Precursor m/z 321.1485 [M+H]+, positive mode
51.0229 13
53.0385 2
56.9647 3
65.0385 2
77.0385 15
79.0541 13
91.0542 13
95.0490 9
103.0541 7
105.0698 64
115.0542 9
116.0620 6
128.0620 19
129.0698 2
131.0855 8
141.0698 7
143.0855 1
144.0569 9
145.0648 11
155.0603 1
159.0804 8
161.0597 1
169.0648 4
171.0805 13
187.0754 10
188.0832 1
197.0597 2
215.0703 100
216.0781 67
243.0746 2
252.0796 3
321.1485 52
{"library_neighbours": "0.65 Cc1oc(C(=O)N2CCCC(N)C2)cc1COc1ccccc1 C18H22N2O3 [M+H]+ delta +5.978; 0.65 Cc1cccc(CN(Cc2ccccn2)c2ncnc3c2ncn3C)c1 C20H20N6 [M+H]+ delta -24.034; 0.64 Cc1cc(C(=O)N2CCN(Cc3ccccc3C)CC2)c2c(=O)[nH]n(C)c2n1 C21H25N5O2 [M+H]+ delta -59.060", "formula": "C21H20O3", "fragments": "216.0781 C13H12O3+, 215.0703 C13H11O3+, 105.0698 C8H9+", "diagnostic_ions": "91.0542 = benzyl/tropylium; 77.0385 = phenyl", "smiles": "Cc1cccc(COc2cc(C)cc3oc(=O)c4c(c23)CCC4)c1", "instrument": "Orbitrap ID-X, MSn scans merged into one pseudo-MS2", "collision_energy": "NCE 20/30/40/60 merged"}
